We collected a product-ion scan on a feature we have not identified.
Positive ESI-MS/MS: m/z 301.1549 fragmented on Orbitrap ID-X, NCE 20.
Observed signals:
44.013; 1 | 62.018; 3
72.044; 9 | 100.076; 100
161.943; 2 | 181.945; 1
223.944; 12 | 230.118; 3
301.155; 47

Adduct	[M+H]+
Fragments	100.076 C5H10NO+, 72.044 C3H6NO+
Formula	C17H20N2O3
Smiles	CCN(CC)C(=O)Oc1cc(=O)n2c3c(cccc13)CCC2
